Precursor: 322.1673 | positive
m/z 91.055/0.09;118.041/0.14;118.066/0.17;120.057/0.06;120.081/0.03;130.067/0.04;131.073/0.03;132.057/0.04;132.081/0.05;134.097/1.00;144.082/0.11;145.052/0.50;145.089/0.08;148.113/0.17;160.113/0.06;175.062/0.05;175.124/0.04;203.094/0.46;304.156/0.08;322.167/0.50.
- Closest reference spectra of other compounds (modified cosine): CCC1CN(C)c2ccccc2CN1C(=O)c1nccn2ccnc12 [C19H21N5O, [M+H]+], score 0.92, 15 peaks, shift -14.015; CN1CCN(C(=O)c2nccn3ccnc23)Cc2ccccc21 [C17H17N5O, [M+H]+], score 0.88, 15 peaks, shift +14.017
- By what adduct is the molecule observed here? [M+H]+
- what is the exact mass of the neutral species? 321.1590
- Neutral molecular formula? C18H19N5O
- Fragmentation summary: 203.094 C10H11N4O+; 145.052 C7H5N4+; 134.097 C9H12N+
- DBE: 12
- 2D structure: CC1CN(C)c2ccccc2CN1C(=O)c1nccn2ccnc12
- Instrument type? Bruker timsTOF Pro 2
- CE: 20/40/60 eV combined
- Collision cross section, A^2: 172.6
